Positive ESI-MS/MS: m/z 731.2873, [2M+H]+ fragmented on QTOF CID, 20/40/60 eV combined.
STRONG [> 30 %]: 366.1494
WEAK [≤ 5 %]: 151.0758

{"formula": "C17H23N3O4S", "rdbe": "8"}
